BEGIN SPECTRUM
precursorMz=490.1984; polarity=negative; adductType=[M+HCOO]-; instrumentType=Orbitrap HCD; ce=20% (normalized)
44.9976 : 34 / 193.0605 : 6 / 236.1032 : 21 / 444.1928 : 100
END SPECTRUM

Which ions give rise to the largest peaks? 444.1928 C26H26N3O4-, 236.1032 C11H14N3O3-. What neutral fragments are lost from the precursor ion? CH2O2 (formic acid from the adduct) to 444.1928. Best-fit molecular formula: C26H27N3O4. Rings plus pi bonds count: 15. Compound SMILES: COc1cn2c(cc1=O)C(=O)N(CCNC(=O)CC(c1ccccc1)c1ccccc1)CC2.
